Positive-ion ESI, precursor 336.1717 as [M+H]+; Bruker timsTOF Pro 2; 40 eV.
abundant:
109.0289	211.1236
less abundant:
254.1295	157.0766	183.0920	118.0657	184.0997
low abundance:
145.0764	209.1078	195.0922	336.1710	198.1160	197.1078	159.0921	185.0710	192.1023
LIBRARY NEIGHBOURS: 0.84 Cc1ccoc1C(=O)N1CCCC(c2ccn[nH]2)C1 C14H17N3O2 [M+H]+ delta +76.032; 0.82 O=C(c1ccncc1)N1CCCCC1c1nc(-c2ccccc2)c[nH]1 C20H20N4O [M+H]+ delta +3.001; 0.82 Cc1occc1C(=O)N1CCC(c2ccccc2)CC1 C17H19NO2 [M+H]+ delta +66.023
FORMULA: C20H21N3O2
PRECURSOR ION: C20H22N3O2+
FRAGMENTS: 254.1295 C15H16N3O+; 211.1236 C14H15N2+; 183.0920 C12H11N2+; 157.0766 C10H9N2+; 109.0289 C6H5O2+
SMILES: Cc1ccoc1C(=O)N1CCCCC1c1nc(-c2ccccc2)c[nH]1
NAME: 1-(3-methylfuran-2-carbonyl)-2-(4-phenyl-1H-imidazol-2-yl)piperidine
